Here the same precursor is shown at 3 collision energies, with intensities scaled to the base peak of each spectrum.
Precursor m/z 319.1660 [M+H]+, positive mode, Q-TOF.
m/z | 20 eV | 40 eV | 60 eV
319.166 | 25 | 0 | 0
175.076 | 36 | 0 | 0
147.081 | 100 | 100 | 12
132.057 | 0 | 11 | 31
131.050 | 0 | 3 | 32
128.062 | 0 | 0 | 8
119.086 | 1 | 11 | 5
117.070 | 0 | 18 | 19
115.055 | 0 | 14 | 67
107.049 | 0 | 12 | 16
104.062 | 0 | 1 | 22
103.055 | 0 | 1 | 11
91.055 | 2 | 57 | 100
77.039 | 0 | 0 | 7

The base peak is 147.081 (C10H11O+) when the collision energy is low and 91.055 (C7H7+) when it is high.
fragments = 175.076 C11H11O2+, 147.081 C10H11O+, 132.057 C9H8O+, 131.050 C9H7O+, 119.086 C9H11+, 117.070 C9H9+, 115.055 C9H7+, 107.049 C7H7O+
formula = C17H22N2O4
smiles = CNC(=O)C1CN(C(=O)C2(c3cccc(OC)c3)CC2)CCO1
